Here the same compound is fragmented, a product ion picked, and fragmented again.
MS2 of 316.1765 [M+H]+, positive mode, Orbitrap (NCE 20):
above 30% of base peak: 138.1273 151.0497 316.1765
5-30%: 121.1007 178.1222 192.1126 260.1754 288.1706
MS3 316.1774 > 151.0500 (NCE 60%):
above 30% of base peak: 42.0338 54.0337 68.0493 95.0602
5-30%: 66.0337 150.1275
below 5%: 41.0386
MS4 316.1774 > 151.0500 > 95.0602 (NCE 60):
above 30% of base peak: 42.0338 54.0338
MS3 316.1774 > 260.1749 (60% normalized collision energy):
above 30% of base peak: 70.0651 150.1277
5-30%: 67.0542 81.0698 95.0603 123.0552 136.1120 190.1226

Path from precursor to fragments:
C16H22N5O2+ -(CN2O)-> C15H22N3O+
1. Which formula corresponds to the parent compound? C16H21N5O2
2. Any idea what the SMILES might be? Cc1cn2nnc(C(=O)N3CCCC3C3CCCC3)c2c(=O)[nH]1
